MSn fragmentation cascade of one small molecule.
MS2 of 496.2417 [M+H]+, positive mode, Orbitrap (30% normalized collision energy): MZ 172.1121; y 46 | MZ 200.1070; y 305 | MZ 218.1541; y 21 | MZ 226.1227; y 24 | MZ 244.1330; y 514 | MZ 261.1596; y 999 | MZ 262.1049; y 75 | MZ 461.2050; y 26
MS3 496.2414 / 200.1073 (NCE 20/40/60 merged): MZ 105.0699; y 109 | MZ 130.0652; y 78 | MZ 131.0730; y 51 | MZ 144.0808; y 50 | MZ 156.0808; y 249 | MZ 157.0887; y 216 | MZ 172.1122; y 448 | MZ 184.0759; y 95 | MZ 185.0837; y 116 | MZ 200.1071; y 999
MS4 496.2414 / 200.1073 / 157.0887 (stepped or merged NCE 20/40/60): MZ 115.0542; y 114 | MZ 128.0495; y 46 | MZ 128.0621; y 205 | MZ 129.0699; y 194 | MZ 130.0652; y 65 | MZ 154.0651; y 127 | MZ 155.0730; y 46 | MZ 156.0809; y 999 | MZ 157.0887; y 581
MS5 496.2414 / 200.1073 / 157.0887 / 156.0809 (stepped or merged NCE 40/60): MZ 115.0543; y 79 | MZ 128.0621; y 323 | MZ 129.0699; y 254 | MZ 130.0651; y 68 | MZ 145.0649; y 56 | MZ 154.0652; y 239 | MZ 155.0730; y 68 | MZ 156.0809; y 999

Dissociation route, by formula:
C25H33F3N3O4+, minus C12H19F3N2O3 gives C13H14NO+, minus C2H3O gives C11H11N+, minus H gives C11H10N+
- Deduce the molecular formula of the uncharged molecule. C25H32F3N3O4
- Top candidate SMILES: CC(Cc1cc2c(c(C(N)=O)c1)N(CCCO)CC2)NCCOc1ccccc1OCC(F)(F)F
- Substance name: Silodosin
